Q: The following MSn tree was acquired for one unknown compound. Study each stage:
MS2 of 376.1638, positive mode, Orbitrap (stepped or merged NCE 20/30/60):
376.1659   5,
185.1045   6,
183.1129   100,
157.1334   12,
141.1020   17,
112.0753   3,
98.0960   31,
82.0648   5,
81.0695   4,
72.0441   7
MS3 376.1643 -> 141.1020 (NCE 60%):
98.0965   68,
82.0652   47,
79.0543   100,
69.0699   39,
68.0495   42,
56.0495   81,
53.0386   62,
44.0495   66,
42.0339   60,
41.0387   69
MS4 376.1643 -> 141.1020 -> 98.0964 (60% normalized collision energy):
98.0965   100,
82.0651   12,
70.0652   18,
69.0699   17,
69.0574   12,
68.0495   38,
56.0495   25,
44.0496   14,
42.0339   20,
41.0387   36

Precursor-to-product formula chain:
C17H22F4N3O2+ -(C10H9F4NO)-> C7H13N2O+ -(CHNO)-> C6H12N+
Adduct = [M+H]+
Formula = C17H21F4N3O2
Smiles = CC(=O)NCC1CCN(C(=O)NCc2ccc(F)cc2C(F)(F)F)CC1
